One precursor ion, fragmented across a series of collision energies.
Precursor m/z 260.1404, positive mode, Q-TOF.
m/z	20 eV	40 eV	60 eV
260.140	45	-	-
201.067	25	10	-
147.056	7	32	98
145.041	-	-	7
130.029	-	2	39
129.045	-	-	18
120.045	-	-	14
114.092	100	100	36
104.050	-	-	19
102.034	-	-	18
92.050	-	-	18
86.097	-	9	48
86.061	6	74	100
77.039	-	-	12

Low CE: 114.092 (C6H12NO+) most intense. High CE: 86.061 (C4H8NO+) most intense.
- Fragmented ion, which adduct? [M+H]+
- Which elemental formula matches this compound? C14H17N3O2
- Translate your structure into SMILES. CCN(C)C(=O)CCn1cnc2ccccc2c1=O
